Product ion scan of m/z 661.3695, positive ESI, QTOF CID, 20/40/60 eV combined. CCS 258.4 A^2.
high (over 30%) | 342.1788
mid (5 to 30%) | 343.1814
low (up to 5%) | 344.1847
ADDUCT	[2M+Na]+
FORMULA	C17H25N3O3
FRAGMENTS	342.1788 C17H25N3NaO3+
